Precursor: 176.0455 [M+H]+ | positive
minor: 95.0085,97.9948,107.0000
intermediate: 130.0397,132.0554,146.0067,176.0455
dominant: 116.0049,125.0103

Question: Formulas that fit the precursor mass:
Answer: C8H5N3O2 (+0.3 ppm), C5H9ClF3N (+3.8 ppm)
Question: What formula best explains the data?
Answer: C8H5N3O2
Question: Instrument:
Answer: Orbitrap ID-X
Question: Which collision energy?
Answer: NCE 20
